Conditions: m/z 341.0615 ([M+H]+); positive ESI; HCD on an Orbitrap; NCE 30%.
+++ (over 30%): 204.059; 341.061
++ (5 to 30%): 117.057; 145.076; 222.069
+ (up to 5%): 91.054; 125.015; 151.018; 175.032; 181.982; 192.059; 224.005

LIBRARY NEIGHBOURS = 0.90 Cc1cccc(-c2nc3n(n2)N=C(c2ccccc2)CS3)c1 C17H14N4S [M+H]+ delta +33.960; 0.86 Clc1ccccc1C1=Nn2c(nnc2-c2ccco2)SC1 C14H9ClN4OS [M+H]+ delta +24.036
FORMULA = C17H13ClN4S
FRAGMENTS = 117.057 C8H7N+; 91.054 C7H7+
DIAGNOSTIC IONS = 91.054 = benzyl/tropylium
GROUPS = thioether, benzene ring, aryl chloride
SMILES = Clc1ccc(C2=CSc3nnc(Cc4ccccc4)n3N2)cc1
NAME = 3-benzyl-6-(4-chlorophenyl)-5H-[1,2,4]triazolo[3,4-b][1,3,4]thiadiazine
